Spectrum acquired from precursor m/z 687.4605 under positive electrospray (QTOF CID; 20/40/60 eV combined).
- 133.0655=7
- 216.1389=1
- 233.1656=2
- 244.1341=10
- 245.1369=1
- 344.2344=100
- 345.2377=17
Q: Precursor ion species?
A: [2M+H]+
Q: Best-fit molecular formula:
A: C20H29N3O2
Q: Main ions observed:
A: 344.2344 C20H30N3O2+, 244.1341 C15H18NO2+, 133.0655 C9H9O+
Q: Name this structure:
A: (3R)-1-[1-(3,5-dimethylbenzoyl)piperidine-3-carbonyl]piperidin-3-amine
Q: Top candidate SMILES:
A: Cc1cc(C)cc(C(=O)N2CCCC(C(=O)N3CCCC(N)C3)C2)c1
